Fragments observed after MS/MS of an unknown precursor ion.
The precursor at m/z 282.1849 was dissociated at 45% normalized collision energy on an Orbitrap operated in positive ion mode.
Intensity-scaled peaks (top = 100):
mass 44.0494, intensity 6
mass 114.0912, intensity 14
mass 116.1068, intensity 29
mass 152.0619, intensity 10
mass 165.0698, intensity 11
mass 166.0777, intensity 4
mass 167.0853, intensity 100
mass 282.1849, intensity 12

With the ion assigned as [M+H]+, the free molecule has mass 282.1849 - 1.0073 = 281.1776.
Note: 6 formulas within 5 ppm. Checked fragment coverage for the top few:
C9H21F2N7O +0.2 ppm, 86%
C19H23NO -1.2 ppm, 100%
C12H20FN7 +4.3 ppm, 75%
The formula C19H23NO best accounts for the observed fragments, at -1.2 ppm and RDBE 9.
Working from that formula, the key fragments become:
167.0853 C13H11+, loss of C6H13NO
166.0777 C13H10+, loss of C6H14NO
165.0698 C13H9+, loss of C6H15NO
116.1068 C6H14NO+, loss of C13H10
114.0912 C6H12NO+, loss of C13H12
44.0494 C2H6N+, loss of C17H18O
Matched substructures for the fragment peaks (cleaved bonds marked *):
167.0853 *C(c1ccccc1)c1ccccc1
166.0777 *C(c1ccccc1)c1ccccc1
165.0698 *C(c1ccccc1)c1ccccc1
116.1068 *OC1CCN(C)CC1
Record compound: diphenylpyraline [C19H23NO] CN1CCC(OC(c2ccccc2)c2ccccc2)CC1
